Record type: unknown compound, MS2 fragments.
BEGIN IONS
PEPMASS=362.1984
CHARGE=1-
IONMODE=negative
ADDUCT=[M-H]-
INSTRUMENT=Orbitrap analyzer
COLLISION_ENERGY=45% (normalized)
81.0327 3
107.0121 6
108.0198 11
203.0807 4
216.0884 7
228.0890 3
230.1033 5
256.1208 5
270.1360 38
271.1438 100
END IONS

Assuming [M-H]-, what neutral mass results? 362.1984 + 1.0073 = 363.2057 Da.
Considering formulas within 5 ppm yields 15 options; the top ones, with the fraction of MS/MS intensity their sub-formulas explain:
C21H25N5O -0.6 ppm, 100%
C13H29N7O3S +1.1 ppm, 90%
C13H27ClFN9 -1.4 ppm, 90%
C18H34FNOS2 -2.5 ppm, 89%
C18H26FN5O2 -3.8 ppm, 100%
Candidate C21H25N5O preferred (-0.6 ppm, RDBE 12); candidates such as C18H26FN5O2 achieve the same coverage only with more heteroatom kinds.
Annotated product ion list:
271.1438 C14H17N5O-, loss of C7H7
270.1360 C14H16N5O-, loss of toluene (C7H8)
216.0884 C10H10N5O-, loss of C11H14
108.0198 C4H2N3O-, loss of C17H22N2
107.0121 C4HN3O-, loss of C17H23N2
Fragmentation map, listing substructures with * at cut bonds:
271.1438 *n1cc(NC(=O)c2cn(C)nc2C2CCCCC2)cn1
270.1360 *n1cc(NC(=O)c2cn(C)nc2C2CCCCC2)cn1
108.0198 *C(=O)Nc1cnn(*)c1
107.0121 *C(=O)Nc1cnn(*)c1
Hit: N-(1-benzyl-1H-pyrazol-4-yl)-3-cyclohexyl-1-methyl-1H-pyrazole-4-carboxamide, C21H25N5O, Cn1cc(C(=O)Nc2cnn(Cc3ccccc3)c2)c(C2CCCCC2)n1
